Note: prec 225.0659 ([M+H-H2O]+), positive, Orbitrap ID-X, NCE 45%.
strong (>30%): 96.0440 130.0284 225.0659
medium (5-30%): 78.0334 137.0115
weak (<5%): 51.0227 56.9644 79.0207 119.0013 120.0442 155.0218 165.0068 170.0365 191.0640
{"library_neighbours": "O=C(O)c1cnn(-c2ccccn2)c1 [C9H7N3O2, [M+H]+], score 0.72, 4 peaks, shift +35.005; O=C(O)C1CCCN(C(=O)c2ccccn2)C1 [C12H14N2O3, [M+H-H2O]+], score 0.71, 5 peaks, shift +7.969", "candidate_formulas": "C13H10N2O3 (+0.2 ppm), C8H11ClN6O (+3.7 ppm), C7H16Cl2N4O (-3.8 ppm), C10H11FN2O4 (-4.5 ppm); 11 CHNOPSFCl formulas within 5 ppm", "formula": "C13H10N2O3", "smiles": "O=C(O)c1ccccc1C(=O)Nc1ccccn1"}
